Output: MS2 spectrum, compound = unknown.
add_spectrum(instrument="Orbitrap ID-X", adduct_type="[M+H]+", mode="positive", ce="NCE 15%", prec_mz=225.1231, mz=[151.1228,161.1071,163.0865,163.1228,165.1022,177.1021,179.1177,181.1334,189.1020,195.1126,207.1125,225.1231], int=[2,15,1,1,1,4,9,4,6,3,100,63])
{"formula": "C11H16N2O3", "smiles": "CCn1cc(C(=O)O)c(C2CCOCC2)n1"}
